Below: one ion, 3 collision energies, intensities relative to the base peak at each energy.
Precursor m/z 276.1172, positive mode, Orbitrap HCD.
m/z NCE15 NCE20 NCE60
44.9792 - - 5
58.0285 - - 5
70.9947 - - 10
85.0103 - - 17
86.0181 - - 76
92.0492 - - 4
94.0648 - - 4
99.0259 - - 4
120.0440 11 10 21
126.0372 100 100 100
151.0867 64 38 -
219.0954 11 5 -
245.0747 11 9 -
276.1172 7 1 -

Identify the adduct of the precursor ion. [M+H]+. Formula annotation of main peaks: 245.0747 C13H13N2OS+; 219.0954 C12H15N2S+; 151.0867 C8H11N2O+; 126.0372 C6H8NS+; 120.0440 C7H6NO+. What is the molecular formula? C14H17N3OS. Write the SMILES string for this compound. CNC(=O)c1ccc(NCc2nc(C)c(C)s2)cc1.
